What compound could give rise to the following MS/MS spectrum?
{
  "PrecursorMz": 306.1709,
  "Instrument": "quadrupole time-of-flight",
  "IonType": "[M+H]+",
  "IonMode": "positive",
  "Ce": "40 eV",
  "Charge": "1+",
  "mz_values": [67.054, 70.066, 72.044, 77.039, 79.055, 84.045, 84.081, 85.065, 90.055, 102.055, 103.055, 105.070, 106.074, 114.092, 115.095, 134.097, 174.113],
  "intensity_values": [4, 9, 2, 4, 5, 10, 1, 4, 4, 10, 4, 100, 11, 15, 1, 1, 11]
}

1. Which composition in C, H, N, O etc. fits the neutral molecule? C17H23NO4
2. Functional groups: carboxylic acid, amide, benzene ring
3. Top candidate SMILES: c1cccc(C)c1CC(=O)N(CCC(=O)O)C1CCOCC1
